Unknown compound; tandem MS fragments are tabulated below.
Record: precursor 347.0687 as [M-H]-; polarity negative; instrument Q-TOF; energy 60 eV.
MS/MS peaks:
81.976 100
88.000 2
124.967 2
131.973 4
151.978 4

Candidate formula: C14H15F3N2O3S. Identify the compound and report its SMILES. CCC(NC(=O)c1ccc(COC)o1)c1nc(C(F)(F)F)cs1.
